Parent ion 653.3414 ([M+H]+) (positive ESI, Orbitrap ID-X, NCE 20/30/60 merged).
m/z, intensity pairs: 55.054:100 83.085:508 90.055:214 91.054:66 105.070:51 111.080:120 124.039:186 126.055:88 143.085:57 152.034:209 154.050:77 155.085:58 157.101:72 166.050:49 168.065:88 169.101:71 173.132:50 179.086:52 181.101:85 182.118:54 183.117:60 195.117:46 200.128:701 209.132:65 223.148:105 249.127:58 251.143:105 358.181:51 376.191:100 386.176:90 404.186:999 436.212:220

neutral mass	652.3360
precursor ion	C36H49N2O9+
fragments	436.212 C26H30NO5+, 404.186 C25H26NO4+, 376.191 C24H26NO3+, 200.128 C10H18NO3+, 124.039 C6H6NO2+, 111.080 C7H11O+, 90.055 C3H8NO2+, 83.085 C6H11+
formula	C36H48N2O9
rdbe	14
class	Organic acids and derivatives / Carboxylic acids and derivatives
groups	ester; amide; lactam; ketone; alcohol; methoxy
smiles	COC1C=CC=CC=CCC(OC(=O)C(C)NC(=O)C2CCCCC2)C(C)C(O)C(C)=CCCC2=C(O)C(=O)C=C(NC(=O)C1)C2=O
name	Hydroxymycotrienin A
